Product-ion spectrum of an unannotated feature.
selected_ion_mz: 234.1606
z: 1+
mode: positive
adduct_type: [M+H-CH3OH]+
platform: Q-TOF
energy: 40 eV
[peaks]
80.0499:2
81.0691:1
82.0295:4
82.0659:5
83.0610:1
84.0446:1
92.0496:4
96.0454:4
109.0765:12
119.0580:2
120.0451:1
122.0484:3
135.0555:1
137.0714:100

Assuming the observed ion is [M+H-CH3OH]+, M is 234.1606 + 31.0189 = 265.1795 Da.
7 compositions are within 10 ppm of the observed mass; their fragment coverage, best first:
C14H23N3O2 +1.9 ppm, 99%
C7H20FN9O +7.7 ppm, 94%
C12H28NO3P -4.3 ppm, 87%
C11H24FN3O3 -2.4 ppm, 6%
C13H28ClNO2 -5.0 ppm, 2%
Flag: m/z 122.0484 has no C7H20FN9O-derived formula; C14H23N3O2 gives C6H6N2O+.
Looks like C14H23N3O2 is the answer: fragments fit, +1.9 ppm, RDBE 5.
The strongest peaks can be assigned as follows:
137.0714 C7H9N2O+, loss of C6H11N
122.0484 C6H6N2O+, loss of C7H14N
109.0765 C6H9N2+, loss of C7H11NO
96.0454 C5H6NO+, loss of C8H14N2
92.0496 C6H6N+, loss of C7H14N2O
82.0659 C5H8N+, loss of C8H12N2O
82.0295 C4H4NO+, loss of C9H16N2
Verdict: CCc1nn(C)cc1C(=O)N1CCC(C)(OC)CC1 (formula C14H23N3O2).
